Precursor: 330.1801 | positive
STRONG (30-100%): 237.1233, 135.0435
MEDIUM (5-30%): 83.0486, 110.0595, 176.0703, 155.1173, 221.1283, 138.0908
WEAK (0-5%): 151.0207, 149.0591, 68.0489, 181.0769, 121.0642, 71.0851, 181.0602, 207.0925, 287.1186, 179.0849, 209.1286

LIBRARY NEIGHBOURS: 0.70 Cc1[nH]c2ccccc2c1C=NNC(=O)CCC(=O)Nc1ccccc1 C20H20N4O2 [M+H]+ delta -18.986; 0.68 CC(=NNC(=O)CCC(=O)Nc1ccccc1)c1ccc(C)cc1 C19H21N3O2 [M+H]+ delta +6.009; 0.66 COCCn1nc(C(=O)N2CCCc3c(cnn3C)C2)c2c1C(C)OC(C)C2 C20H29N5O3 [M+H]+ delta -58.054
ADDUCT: [M+H]+
CANDIDATE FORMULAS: C13H23F4N3O2 (+0.6 ppm), C14H27F3NO2P (-1.0 ppm), C16H25F2N3S (-2.7 ppm), C18H23N3O3 (-3.4 ppm), C10H25ClFN7O2 (-4.3 ppm); 17 CHNOPSFCl formulas within 5 ppm
FORMULA: C18H23N3O3
FRAGMENTS: 237.1233 C12H17N2O3+, 110.0595 C6H8NO+, 83.0486 C5H7O+
SMILES: CC1(C)CC(=O)CC(=NNC(=O)CCC(=O)Nc2ccccc2)C1
INSTRUMENT: Orbitrap ID-X
COLLISION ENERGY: NCE 30%
